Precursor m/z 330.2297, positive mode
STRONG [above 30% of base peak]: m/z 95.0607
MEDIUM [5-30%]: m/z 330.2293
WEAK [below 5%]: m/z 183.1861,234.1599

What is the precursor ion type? [M+H]+
What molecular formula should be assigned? C18H27N5O
What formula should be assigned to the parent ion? C18H28N5O+
Can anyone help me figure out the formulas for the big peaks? 183.1861 C11H23N2+, 95.0607 C5H7N2+
Tentative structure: Cn1cc(CN2CCCN(C(=O)C3(C#N)CCCCC3)CC2)cn1
What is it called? 1-{4-[(1-methyl-1H-pyrazol-4-yl)methyl]-1,4-diazepane-1-carbonyl}cyclohexane-1-carbonitrile
Which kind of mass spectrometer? Bruker timsTOF Pro 2
Which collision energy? 20/40/60 eV combined
CCS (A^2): 179.8
